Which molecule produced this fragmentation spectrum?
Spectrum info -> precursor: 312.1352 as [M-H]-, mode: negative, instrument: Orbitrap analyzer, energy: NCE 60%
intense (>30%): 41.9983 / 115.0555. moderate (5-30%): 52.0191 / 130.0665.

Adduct [M-H]- -> M = 312.1352 + 1.0073 = 313.1425 Da
A 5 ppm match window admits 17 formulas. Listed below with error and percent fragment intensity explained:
C17H19N3O3 -0.5 ppm, 100%
C12H20ClN7O +2.2 ppm, 100%
C10H19N9OS -2.7 ppm, 100%
Candidate C17H19N3O3 preferred (-0.5 ppm, RDBE 10); candidates such as C12H20ClN7O achieve the same coverage only with more heteroatom kinds.
Peak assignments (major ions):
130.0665 C9H8N-, loss of C8H10N2O3
115.0555 C9H7-, loss of C8H11N3O3
52.0191 C3H2N-, loss of C14H16N2O3
41.9983 CNO-, loss of C16H18N2O2; cyanate
Identified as CCn1ccc(CC(=O)NC2CC(C(=O)O)c3ccccc32)n1 (molecular formula C17H19N3O3).
